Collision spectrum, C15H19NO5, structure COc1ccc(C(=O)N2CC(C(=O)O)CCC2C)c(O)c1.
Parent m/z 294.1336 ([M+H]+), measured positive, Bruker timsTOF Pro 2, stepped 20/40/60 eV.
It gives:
95.0492 14 | 98.0967 9 | 108.0207 7 | 123.0443 3 | 126.0917 8 | 144.1025 47 | 151.0395 100 | 294.1338 4
Ion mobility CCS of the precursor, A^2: 166.4
